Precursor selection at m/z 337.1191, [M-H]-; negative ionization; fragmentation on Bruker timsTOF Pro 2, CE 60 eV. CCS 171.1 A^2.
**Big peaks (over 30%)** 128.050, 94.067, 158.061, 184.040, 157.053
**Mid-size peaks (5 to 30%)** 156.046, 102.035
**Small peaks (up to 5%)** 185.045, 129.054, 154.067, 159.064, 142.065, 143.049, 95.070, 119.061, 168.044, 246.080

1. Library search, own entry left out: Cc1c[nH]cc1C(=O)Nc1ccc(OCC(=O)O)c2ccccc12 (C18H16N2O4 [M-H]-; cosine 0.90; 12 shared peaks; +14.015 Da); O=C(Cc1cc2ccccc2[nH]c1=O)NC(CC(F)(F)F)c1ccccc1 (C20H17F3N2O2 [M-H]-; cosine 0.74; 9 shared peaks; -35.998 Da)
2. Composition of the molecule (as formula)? C19H18N2O4
3. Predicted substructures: carboxylic acid; amide; benzene ring
4. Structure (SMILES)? Cc1cc(C(=O)Nc2ccc(OCC(=O)O)c3ccccc23)c(C)[nH]1
5. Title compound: 2-{[4-(2,5-dimethyl-1H-pyrrole-3-amido)naphthalen-1-yl]oxy}acetic acid
